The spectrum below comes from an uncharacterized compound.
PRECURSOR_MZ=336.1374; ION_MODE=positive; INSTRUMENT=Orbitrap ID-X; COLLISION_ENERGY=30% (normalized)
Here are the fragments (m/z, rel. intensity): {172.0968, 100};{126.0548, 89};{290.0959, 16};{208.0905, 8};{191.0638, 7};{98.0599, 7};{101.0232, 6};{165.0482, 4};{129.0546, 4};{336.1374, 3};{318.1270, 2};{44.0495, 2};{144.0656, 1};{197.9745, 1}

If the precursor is [M+H]+, then M = 336.1374 - 1.0073 = 335.1301 Da.
With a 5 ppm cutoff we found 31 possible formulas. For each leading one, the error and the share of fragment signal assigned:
C15H23ClFNO4 +0.5 ppm, 95%
C16H21N3O3S -0.7 ppm, 100%
C13H19F2N3O5 +2.5 ppm, 94%
The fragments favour C16H21N3O3S (-0.7 ppm; RDBE 8).
How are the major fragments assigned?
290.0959 C14H16N3O2S+, loss of ethanol (C2H6O)
208.0905 C10H14N3S+, loss of C6H8O3
191.0638 C10H11N2S+, loss of C6H11NO3
172.0968 C8H14NO3+, loss of C8H8N2S
165.0482 C8H9N2S+, loss of C8H13NO3
129.0546 C6H9O3+, loss of C10H13N3S
126.0548 C6H8NO2+, loss of C10H14N2OS
101.0232 C4H5O3+, loss of C12H17N3S
98.0599 C5H8NO+, loss of C11H14N2O2S
Suggested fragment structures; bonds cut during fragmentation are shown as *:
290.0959 *C(=O)CCC(=O)NCCn1nc(-c2cccs2)cc1C
208.0905 *NCCn1nc(-c2cccs2)cc1C
191.0638 *CCn1nc(-c2cccs2)cc1C
172.0968 *CCNC(=O)CCC(=O)OCC
The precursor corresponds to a C16H21N3O3S species with structure CCOC(=O)CCC(=O)NCCn1nc(-c2cccs2)cc1C.
